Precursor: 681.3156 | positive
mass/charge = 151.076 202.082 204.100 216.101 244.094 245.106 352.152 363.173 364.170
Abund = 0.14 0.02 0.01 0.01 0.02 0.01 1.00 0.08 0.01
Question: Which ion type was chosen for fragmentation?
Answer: [2M+Na]+
Question: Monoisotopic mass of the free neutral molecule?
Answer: 329.1627
Question: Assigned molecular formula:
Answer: C19H23NO4
Question: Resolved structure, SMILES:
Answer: COc1ccc(CN(C)C(=O)COc2cccc(C)c2)c(OC)c1
Question: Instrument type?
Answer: Bruker timsTOF Pro 2
Question: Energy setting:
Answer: 60 eV
Question: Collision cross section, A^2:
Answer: 267.6
